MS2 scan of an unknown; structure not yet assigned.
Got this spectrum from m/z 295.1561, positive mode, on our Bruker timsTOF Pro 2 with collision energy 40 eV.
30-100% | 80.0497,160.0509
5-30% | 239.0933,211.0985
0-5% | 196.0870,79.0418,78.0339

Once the [M+H]+ adduct is accounted for, M = 295.1561 - 1.0073 = 294.1488 Da.
10 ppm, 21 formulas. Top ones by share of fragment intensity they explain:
C17H18N4O +2.6 ppm, 100%
C15H23N2O2P -3.0 ppm, 100%
C10H15FN10 +7.8 ppm, 100%
Product-ion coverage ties C17H18N4O with C10H15FN10; formula assigned as C17H18N4O (+2.6 ppm, RDBE 11).
Peak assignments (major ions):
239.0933 C13H11N4O+, loss of butene (C4H8)
211.0985 C12H11N4+, loss of C5H8O
196.0870 C12H10N3+, loss of C5H9NO
160.0509 C8H6N3O+, loss of C9H13N
80.0497 C5H6N+, loss of C12H13N3O
These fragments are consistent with N-(1-tert-butyl-1H-1,3-benzodiazol-2-yl)pyridine-4-carboxamide, C17H18N4O (CC(C)(C)n1c(NC(=O)c2ccncc2)nc2ccccc21).
